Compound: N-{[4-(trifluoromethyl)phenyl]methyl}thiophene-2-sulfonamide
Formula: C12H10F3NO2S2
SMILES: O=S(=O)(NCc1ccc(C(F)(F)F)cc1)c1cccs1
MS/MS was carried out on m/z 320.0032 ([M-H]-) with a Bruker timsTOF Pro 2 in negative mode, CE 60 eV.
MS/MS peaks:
LOW ABUNDANCE:
97.000
LESS ABUNDANT:
63.963 [O2S-]	64.971 [HO2S-]
ABUNDANT:
82.997	145.027 [C7H4F3-]
